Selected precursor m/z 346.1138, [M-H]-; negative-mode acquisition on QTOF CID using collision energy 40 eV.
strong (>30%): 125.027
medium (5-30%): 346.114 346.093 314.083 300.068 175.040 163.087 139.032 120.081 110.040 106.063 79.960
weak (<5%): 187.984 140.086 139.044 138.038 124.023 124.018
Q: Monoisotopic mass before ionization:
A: 347.1203
Q: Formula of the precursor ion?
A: C15H21FNO5S-
Q: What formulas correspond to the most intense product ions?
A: 139.032 C3H9NO3S-, 110.040 C6H5FN-
Q: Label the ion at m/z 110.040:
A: C6H5FN-
Q: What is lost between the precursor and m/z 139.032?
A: C12H12FO2
Q: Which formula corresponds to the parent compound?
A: C15H22FNO5S
Q: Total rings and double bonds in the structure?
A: 5
Q: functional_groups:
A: methoxy, aniline nitrogen, sulfonamide, benzene ring, aryl fluoride
Q: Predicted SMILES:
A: COc1cc(F)ccc1NS(=O)(=O)CC(OC)C1CCOCC1
